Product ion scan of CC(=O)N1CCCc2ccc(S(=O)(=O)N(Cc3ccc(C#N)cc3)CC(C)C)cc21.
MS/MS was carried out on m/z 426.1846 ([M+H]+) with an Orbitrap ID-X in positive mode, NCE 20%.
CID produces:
M/Z,I(rel)
57.070,3
70.065,4
72.081,5
74.096,4
116.049,92
187.123,5
192.102,25
222.058,28
247.123,4
248.131,4
256.064,16
265.134,24
267.117,4
290.141,8
291.149,100
307.143,4
353.095,23
370.122,9
384.174,8
426.184,22
